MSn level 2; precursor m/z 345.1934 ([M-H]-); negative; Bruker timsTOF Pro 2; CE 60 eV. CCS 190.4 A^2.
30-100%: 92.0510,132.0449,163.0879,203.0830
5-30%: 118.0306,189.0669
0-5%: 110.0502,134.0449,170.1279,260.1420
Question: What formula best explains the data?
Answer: C18H26N4O3
Question: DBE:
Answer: 8
Question: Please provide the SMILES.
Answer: CCNC(=O)c1cccc(NC(=O)CN2CCCNC(=O)C2CC)c1
Question: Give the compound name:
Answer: N-ethyl-3-{2-[(2R)-2-ethyl-3-oxo-1,4-diazepan-1-yl]acetamido}benzamide
